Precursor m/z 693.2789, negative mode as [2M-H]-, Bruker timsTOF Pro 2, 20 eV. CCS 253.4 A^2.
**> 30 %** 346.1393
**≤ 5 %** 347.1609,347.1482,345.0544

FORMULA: C18H19F2N3O2
